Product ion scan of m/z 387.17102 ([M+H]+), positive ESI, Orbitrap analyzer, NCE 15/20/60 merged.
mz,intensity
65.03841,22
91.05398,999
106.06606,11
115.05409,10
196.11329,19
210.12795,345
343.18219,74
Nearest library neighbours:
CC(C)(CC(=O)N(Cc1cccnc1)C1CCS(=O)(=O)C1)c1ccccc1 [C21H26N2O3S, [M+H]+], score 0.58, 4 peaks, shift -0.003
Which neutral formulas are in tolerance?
C21H23FN2O4 (-1.1 ppm), C13H25ClF2N6O3 (-1.9 ppm), C14H28FN2O7P (+5.0 ppm); 53 CHNOPSFCl formulas within 5 ppm
Empirical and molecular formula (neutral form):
C21H23FN2O4
Which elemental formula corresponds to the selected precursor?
C21H24FN2O4+
Label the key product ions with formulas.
343.18219 C20H24FN2O2+; 210.12795 C15H16N+; 91.05398 C7H7+
Structure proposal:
C(c1ccccc1)C(NC(=O)OCc1ccccc1)C(=O)NC(C)C(=O)CF
